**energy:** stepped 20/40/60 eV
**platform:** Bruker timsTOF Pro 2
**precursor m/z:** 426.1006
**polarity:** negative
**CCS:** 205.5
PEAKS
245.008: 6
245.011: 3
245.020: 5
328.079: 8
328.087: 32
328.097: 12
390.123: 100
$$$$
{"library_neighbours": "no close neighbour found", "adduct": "[M+Cl]-", "candidate_formulas": "C19H22ClN3O4 (+3.4 ppm), C10H26N5O7PS (+5.5 ppm), C12H19F2N9O2S (-9.8 ppm); 124 CHNOPSFCl formulas within 10 ppm", "formula": "C19H22ClN3O4", "smiles": "O=C(Nc1ccnc(Oc2ccccc2Cl)c1)N1CCCC(OCCO)C1"}
